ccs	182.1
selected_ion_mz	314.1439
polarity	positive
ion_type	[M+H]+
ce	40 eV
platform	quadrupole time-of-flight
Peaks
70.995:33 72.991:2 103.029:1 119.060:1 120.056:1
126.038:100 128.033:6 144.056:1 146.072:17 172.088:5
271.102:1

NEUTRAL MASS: 313.1361
PRECURSOR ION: C16H20N5S+
FRAGMENTS: 172.088 C10H10N3+, 146.072 C8H8N3+, 126.038 C6H8NS+
FORMULA: C16H19N5S
RDBE: 10
SMILES: CCc1nc(CN2CCN(c3cc(C#N)ccn3)CC2)cs1
